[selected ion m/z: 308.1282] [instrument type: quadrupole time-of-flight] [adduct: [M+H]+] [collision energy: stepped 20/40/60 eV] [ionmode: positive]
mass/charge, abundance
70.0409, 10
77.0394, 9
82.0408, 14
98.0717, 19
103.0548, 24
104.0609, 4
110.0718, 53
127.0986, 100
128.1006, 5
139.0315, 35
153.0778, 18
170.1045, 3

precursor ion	C14H19ClN5O+
diagnostic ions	77.0394 = phenyl
formula	C14H18ClN5O
rdbe	8
smiles	CCn1ncnc1CNC(=O)NC(C)c1ccc(Cl)cc1
